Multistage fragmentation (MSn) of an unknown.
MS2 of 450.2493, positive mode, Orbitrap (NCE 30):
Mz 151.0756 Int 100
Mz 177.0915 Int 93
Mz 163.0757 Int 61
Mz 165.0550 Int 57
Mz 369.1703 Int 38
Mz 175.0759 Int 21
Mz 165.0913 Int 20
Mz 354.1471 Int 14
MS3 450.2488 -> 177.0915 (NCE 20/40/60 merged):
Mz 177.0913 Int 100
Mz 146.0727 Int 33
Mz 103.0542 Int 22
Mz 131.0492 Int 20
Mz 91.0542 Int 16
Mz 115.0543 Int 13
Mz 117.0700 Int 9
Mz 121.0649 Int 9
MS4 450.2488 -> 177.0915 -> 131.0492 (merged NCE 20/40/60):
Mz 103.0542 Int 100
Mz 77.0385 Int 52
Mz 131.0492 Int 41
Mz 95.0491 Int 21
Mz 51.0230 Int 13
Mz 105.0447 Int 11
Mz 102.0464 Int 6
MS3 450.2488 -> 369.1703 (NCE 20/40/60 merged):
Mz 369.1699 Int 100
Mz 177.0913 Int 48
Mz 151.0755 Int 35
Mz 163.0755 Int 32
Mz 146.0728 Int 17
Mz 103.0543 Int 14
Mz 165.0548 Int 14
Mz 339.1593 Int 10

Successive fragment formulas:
C24H36NO7+ -(C13H23NO5)-> C11H13O2+ -(C2H6O)-> C9H7O+
C24H36NO7+ -(C2H11NO2)-> C22H25O5+
Which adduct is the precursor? [M+NH4]+. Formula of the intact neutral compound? C24H32O7. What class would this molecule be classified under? Lignans, neolignans and related compounds > Dibenzylbutane lignans. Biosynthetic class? Shikimates and Phenylpropanoids; Lignans. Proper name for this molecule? Niranthin. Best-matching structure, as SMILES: COCC(Cc1ccc(OC)c(OC)c1)C(COC)Cc1cc(OC)c2c(c1)OCO2. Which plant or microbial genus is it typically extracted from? Phyllanthus.
